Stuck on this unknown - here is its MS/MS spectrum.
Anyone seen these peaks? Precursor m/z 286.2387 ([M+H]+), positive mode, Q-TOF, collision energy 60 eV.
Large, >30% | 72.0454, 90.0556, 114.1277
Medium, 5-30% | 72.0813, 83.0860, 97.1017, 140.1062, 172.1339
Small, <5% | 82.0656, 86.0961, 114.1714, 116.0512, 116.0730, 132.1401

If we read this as [M+H]+, the neutral should be 286.2387 - 1.0073 = 285.2314 Da.
Against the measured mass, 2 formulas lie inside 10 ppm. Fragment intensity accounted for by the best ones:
C16H31NO3 +3.6 ppm, 98%
C14H28FN5 -5.1 ppm, 39%
Only C16H31NO3 explains m/z 90.0556, assigning it to C3H8NO2+; C14H28FN5 does not.
Final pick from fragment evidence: C16H31NO3, at +3.6 ppm, RDBE 2.
Fragment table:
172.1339 C9H18NO2+, loss of C7H14O
140.1062 C8H14NO+, loss of C8H18O2
114.1277 C7H16N+, loss of C9H16O3
97.1017 C7H13+, loss of C9H19NO3
90.0556 C3H8NO2+, loss of C13H24O
83.0860 C6H11+, loss of C10H21NO3
82.0656 C5H8N+, loss of C11H24O3
72.0813 C4H10N+, loss of C12H22O3
72.0454 C3H6NO+, loss of C13H26O2
Our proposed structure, CC(C)CC(CO)N(C)C(=O)COC1CCCC(C)C1, matches the formula C16H31NO3.
